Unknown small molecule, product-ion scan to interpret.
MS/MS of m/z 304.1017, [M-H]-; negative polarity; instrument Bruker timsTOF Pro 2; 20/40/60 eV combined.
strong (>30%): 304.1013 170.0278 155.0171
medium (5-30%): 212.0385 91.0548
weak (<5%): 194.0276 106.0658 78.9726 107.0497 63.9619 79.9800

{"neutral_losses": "C7H8 (toluene) to 212.0385", "formula": "C16H19NO3S", "smiles": "Cc1ccccc1S(=O)(=O)NC(CO)Cc1ccccc1"}
